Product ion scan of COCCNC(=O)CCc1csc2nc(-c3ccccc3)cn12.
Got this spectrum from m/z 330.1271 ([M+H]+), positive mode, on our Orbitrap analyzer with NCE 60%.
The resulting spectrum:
44.049 112
59.049 132
117.057 144
122.060 258
169.075 123
175.033 92
177.048 118
195.092 189
212.041 83
213.048 999
214.056 663
227.064 729
228.072 86
255.059 475
